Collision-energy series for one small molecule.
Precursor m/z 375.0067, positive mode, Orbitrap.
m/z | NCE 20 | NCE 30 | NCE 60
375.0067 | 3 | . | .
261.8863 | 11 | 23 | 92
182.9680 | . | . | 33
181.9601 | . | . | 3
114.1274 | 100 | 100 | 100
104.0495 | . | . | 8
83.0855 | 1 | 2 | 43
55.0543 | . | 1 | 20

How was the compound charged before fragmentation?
[M+H]+
Provide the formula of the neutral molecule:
C14H20Br2N2
State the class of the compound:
Benzene and substituted derivatives / Phenylmethylamines
Proposed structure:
CN(Cc1cc(Br)cc(Br)c1N)C1CCCCC1
Identity:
bromhexine
